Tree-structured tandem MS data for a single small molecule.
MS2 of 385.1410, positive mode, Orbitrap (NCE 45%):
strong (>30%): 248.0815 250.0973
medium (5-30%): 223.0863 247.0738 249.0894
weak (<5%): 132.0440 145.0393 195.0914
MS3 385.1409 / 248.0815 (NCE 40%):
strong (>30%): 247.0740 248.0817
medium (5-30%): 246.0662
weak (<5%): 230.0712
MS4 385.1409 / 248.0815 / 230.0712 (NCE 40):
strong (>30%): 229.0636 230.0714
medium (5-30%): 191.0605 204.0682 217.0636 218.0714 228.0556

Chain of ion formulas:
C21H17N6O2+, minus C6H7N3O gives C15H10N3O+, minus H2O gives C15H8N3+
1. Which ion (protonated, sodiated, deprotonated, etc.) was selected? [M+H]+
2. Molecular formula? C21H16N6O2
3. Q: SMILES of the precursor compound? O=C(Nc1cccc(Cn2nc3ccccn3c2=O)c1)c1ccc2cncn2c1
